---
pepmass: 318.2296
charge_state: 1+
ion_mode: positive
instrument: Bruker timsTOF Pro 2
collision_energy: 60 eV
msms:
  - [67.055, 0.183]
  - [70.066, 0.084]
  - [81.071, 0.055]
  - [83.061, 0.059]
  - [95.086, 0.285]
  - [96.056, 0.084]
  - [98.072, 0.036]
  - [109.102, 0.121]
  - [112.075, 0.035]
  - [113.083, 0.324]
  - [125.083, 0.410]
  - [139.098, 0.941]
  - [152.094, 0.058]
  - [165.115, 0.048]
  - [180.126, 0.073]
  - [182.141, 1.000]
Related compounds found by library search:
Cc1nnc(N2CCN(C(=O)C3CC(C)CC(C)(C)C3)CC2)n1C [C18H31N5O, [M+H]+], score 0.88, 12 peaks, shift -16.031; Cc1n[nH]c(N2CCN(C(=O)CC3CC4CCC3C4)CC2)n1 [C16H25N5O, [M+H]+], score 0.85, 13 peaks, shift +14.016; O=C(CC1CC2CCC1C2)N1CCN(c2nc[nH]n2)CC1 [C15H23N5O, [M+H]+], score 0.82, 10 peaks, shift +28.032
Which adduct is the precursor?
[M+H]+
Monoisotopic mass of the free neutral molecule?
317.2216
Which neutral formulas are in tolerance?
C14H28FN5O2 (-1.2 ppm), C17H27N5O (+2.4 ppm), C12H27F4N5 (+6.5 ppm), C16H31NO5 (+6.6 ppm); 8 CHNOPSFCl formulas within 10 ppm
Elemental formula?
C17H27N5O
What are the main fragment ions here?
182.141 C8H16N5+; 139.098 C6H11N4+; 125.083 C5H9N4+
Give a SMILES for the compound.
Cc1nnc(N2CCN(C(=O)CC3CC4CCC3C4)CC2)n1C
